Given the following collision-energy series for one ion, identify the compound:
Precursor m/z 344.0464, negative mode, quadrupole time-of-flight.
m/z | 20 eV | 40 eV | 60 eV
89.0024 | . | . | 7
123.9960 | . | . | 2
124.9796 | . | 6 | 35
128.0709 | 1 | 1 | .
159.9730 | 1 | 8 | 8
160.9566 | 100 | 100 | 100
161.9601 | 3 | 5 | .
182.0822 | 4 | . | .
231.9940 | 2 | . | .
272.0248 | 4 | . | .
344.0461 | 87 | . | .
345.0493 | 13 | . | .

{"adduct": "[M-H]-", "fragments": "160.9566 C6H3Cl2O-; 124.9796 C6H2ClO-", "formula": "C15H17Cl2NO4", "smiles": "CC(Oc1ccc(Cl)cc1Cl)C(=O)NC1CCCC1C(=O)O"}
